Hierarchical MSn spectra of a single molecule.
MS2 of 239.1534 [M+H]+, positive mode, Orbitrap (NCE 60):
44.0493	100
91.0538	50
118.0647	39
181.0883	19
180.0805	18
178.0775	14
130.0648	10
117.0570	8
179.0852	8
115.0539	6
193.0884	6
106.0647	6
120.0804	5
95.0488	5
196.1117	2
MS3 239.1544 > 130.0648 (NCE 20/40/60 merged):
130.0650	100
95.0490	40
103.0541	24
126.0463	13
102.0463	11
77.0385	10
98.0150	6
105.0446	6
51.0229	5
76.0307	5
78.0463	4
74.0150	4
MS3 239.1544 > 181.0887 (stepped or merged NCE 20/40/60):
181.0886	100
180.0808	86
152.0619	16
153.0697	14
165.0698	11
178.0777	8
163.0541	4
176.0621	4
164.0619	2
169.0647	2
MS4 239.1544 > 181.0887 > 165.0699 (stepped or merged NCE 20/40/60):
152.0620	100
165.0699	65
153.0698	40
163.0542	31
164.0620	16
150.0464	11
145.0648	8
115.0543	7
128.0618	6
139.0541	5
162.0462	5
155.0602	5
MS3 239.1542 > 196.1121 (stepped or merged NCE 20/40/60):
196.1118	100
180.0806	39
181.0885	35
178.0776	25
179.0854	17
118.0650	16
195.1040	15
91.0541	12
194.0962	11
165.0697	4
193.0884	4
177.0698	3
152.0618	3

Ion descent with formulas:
C16H19N2+ -(C7H11N)-> C9H8N+
C16H19N2+ -(C3H8N)-> C13H11N+ -(H2N)-> C13H9+
C16H19N2+ -(C2H5N)-> C14H14N+
{"formula": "C16H18N2", "class": "Tetrahydroisoquinolines / 4-phenyltetrahydroisoquinolines", "smiles": "CN1Cc2c(N)cccc2C(c2ccccc2)C1", "name": "Nomifensine"}
